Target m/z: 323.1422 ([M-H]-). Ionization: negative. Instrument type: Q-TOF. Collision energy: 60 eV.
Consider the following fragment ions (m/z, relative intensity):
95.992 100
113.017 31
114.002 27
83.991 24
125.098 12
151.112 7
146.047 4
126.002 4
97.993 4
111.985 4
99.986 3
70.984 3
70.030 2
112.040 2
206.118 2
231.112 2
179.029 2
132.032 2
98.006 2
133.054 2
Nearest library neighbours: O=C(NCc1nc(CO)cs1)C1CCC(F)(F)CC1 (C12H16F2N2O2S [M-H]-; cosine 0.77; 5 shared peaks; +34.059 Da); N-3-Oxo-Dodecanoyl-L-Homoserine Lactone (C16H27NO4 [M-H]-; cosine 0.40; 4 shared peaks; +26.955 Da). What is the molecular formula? C16H24N2O3S. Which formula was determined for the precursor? C16H23N2O3S-. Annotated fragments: 125.098 C8H13O-, 114.002 C4H4NOS-, 113.017 C4H5N2S-, 95.992 C4H2NS-, 83.991 C3H2NS-. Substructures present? amide; alcohol; thiazole. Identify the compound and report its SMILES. O=C(NCc1nc(CO)cs1)C1CC(O)(C2CCCCC2)C1.
